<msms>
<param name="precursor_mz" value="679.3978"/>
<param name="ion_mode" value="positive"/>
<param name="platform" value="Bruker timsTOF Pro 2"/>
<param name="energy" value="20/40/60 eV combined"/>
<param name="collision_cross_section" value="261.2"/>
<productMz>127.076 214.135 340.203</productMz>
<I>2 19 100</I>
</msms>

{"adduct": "[2M+H]+", "formula": "C20H25N3O2", "smiles": "O=C(CCC1CCCO1)Nc1cccc(-c2cn3c(n2)CCCC3)c1"}
